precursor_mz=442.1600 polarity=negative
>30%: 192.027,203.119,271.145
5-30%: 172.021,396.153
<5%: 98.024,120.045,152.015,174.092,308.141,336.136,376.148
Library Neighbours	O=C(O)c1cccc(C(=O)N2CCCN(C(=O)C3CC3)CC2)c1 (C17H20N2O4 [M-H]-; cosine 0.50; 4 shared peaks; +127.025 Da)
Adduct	[M+HCOO]-
Formula	C19H22F3N3O3
Neutral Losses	CH2O2 (formic acid from the adduct) to 396.153
Smiles	O=C(NC1CCN(C(=O)C2CC(=O)N(CC(F)(F)F)C2)CC1)c1ccccc1
Instrument	Bruker timsTOF Pro 2
Collision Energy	40 eV
Ccs	212.9
